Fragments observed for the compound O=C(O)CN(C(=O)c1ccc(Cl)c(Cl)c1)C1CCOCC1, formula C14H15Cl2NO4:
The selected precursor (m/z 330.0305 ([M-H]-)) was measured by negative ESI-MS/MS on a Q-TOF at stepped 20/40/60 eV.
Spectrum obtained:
330.031:100[C14H14Cl2NO4-] 250.064:65[C13H13ClNO2-] 286.042:49[C13H14Cl2NO2-] 144.961:35[C6H3Cl2-] 201.983:33[C8H6Cl2NO-] 200.977:26 164.999:16[C8H4ClNO-] 166.006:14[C8H5ClNO-] 256.031:10[C12H12Cl2NO-] 238.019:5[C12H10Cl2N-] 258.045:5[C12H14Cl2NO-] 284.027:4[C13H12Cl2NO2-] 228.034:2[C11H12Cl2N-]
CCS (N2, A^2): 176.6
